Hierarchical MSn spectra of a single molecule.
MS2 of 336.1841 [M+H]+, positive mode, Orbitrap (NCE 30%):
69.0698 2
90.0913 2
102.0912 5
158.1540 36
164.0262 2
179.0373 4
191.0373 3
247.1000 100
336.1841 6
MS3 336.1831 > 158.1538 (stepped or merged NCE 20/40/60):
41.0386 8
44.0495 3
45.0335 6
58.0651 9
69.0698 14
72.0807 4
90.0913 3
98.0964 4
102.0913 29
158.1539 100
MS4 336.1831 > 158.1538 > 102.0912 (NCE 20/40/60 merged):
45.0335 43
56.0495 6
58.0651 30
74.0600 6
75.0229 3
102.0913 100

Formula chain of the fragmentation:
C18H27ClN3O+ -(C9H7ClN2)-> C9H20NO+ -(C4H8)-> C5H12NO+
- What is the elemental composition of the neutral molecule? C18H26ClN3O
- Structure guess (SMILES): CCN(CCO)CCCC(C)Nc1ccnc2cc(Cl)ccc12
- What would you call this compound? Hydroxychloroquine
